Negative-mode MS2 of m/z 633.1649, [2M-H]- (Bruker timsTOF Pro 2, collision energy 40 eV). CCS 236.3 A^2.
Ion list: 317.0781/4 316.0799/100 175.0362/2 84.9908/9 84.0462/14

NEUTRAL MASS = 317.0875
FORMULA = C14H14F3NO4
RDBE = 7
SMILES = O=C(O)C1(C(=O)NCCc2ccccc2OC(F)(F)F)CC1
